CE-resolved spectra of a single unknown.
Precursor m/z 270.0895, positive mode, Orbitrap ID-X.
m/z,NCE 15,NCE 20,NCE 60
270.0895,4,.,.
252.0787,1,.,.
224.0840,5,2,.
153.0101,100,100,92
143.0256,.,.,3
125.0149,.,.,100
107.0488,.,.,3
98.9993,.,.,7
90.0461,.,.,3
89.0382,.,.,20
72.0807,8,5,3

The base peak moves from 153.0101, C8H6ClO+, at the lowest energy to 125.0149, C7H6Cl+, at the highest.
ADDUCT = [M+H]+
FORMULA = C13H16ClNO3
SMILES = CCC(C(=O)O)N(C)C(=O)c1ccc(C)cc1Cl
